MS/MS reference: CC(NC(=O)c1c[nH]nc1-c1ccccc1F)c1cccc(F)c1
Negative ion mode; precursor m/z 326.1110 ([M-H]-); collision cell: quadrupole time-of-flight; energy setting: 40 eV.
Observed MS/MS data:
up to 5%: 114.0349; 133.0461; 140.0264; 155.0490; 160.0320; 202.0427 [C10H5FN3O-]; 290.0727 [C17H9FN3O-]; 291.0813 [C17H10FN3O-]
5 to 30%: 141.0466; 168.0333 [C10H4N2O-]; 183.0439 [C10H5N3O-]
over 30%: 161.0522 [C9H6FN2-]
